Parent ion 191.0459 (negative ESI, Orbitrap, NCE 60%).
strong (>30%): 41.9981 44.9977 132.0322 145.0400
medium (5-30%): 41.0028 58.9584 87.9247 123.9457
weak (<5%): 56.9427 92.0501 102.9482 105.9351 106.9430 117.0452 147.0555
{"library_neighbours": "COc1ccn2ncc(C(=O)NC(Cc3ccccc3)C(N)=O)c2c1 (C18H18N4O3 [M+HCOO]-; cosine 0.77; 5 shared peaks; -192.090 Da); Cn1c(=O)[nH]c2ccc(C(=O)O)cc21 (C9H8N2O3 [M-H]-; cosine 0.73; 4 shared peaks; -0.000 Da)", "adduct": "[M-H]-", "neutral_mass": "192.0535", "formula": "C9H8N2O3", "smiles": "O=C(O)Cn1[nH]c2ccccc2c1=O"}
